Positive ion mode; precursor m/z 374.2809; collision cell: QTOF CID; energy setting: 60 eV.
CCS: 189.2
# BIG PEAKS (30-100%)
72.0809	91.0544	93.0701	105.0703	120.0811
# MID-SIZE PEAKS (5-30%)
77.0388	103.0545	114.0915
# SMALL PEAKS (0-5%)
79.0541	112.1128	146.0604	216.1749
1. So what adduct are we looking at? [M+H]+
2. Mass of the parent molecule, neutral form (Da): 373.2729
3. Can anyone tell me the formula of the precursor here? C22H36N3O2+
4. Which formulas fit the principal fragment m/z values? 120.0811 C8H10N+, 93.0701 C7H9+, 72.0809 C4H10N+
5. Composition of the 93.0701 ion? C7H9+
6. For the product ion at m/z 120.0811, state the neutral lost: C14H26N2O2
7. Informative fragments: 91.0544 = benzyl/tropylium, 77.0388 = phenyl, 72.0809 = valine immonium
8. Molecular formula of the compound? C22H35N3O2
9. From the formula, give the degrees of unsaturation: 7
10. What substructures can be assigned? amide; tertiary amine; benzene ring; piperidine
11. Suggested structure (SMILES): CC(=O)NC(C(=O)NCc1ccccc1CN1CC(C)CC(C)C1)C(C)C
